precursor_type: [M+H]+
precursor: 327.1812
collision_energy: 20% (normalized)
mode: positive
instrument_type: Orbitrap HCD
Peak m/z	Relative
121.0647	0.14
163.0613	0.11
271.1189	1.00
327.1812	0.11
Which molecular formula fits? C18H22N4O2
Annotated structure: COc1cccc(Cn2nc(C)c3cnn(C(C)(C)C)c3c2=O)c1
